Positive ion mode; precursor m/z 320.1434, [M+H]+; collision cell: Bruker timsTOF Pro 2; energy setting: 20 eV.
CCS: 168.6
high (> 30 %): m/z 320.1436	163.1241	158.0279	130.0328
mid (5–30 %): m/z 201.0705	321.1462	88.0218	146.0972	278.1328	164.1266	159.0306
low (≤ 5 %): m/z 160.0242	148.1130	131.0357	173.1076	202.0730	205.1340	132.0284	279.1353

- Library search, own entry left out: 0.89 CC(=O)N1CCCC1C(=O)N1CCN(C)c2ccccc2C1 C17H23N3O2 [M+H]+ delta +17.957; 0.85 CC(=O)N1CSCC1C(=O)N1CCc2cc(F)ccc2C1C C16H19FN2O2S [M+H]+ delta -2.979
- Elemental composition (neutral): C16H21N3O2S
- Fragment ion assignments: 163.1241 C10H15N2+, 158.0279 C6H8NO2S+, 130.0328 C5H8NOS+
- Give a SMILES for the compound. CC(=O)N1CSCC1C(=O)N1CCN(C)c2ccccc2C1
